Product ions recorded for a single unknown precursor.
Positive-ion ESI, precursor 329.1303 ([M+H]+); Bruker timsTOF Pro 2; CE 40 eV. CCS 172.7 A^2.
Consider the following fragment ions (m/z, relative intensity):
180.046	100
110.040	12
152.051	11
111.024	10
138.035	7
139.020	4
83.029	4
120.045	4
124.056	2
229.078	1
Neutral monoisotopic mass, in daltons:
328.1223
Parent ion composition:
C18H18FN2O3+
For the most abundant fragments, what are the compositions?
180.046 C9H7FNO2+, 152.051 C8H7FNO+, 138.035 C7H5FNO+, 120.045 C7H6NO+, 110.040 C6H5FN+
Peak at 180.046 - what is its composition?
C9H7FNO2+
Which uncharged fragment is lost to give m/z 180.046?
C9H11NO
Formula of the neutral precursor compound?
C18H17FN2O3
Total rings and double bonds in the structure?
11
Which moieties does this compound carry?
amide; benzene ring; aryl fluoride
Identify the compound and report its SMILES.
CC(=O)Nc1ccc(F)c(C(=O)N2c3ccccc3OCC2C)c1
